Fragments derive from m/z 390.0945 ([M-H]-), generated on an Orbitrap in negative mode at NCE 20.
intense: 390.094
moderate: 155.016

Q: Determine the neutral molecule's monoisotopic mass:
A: 391.1024
Q: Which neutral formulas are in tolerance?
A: C18H21N3O3S2 (-1.7 ppm), C18H18F5NOS (-2.9 ppm), C18H18FN3O4S (+4.0 ppm); 73 CHNOPSFCl formulas within 5 ppm
Q: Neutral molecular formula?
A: C18H21N3O3S2
Q: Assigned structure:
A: Cc1ccc(S(=O)(=O)N2CCCC2C(=O)Nc2nc3c(s2)CCC3)cc1
